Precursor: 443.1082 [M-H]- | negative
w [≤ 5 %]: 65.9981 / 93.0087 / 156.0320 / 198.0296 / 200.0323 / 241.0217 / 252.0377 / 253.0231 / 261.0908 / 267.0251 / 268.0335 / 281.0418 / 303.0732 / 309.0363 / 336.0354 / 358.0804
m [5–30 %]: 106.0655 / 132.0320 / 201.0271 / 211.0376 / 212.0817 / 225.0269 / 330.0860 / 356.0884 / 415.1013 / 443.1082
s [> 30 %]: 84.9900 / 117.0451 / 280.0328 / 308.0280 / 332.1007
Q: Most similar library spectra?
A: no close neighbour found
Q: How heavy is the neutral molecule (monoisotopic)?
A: 444.1158
Q: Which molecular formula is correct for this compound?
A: C20H15F3N6O3
Q: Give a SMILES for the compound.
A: c12ncn(CC(=O)N(C)c3ccccc3)c(=O)c1nnn2-c1ccc(OC(F)(F)F)cc1
Q: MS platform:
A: Orbitrap ID-X
Q: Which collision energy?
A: stepped or merged NCE 20/30/60
